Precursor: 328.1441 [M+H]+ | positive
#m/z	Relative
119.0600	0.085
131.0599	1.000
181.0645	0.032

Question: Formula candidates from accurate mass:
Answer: C14H27Cl2NO3 (+0.1 ppm), C21H17N3O (-1.0 ppm), C8H22ClN9OS (+3.6 ppm); 22 CHNOPSFCl formulas within 5 ppm
Question: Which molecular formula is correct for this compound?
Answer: C21H17N3O
Question: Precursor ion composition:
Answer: C21H18N3O+
Question: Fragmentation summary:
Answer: 181.0645 C13H9O+; 131.0599 C8H7N2+; 119.0600 C7H7N2+
Question: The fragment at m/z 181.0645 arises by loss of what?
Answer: C8H9N3
Question: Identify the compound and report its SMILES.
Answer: O=C(NCc1cnn2ccccc12)c1ccc(-c2ccccc2)cc1
Question: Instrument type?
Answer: Orbitrap ID-X
Question: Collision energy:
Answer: NCE 30
